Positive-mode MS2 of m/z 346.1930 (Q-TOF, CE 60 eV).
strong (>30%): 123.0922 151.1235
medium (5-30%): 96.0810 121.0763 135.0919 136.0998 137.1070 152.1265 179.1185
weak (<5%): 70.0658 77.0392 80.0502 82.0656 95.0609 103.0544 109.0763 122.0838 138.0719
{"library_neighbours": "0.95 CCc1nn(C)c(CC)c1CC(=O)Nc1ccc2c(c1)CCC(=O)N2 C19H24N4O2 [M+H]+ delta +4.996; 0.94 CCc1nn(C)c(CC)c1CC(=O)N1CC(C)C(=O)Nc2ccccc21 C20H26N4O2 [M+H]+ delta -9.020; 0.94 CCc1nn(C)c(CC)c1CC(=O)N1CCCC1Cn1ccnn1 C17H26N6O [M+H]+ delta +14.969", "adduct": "[M+H]+", "candidate_formulas": "C19H24FN3O2 (+1.4 ppm), C22H23N3O (+4.7 ppm), C14H24F5N3O (+5.1 ppm), C15H30ClF2NO3 (-7.3 ppm), C9H28ClN9OS (+9.0 ppm); 39 CHNOPSFCl formulas within 10 ppm", "formula": "C19H24FN3O2", "fragments": "151.1235 C9H15N2+, 136.0998 C8H12N2+, 135.0919 C8H11N2+, 123.0922 C7H11N2+, 121.0763 C7H9N2+", "smiles": "Cn1nc(CC)c(CC(=O)NC2(c3ccccc3F)COC2)c1CC"}
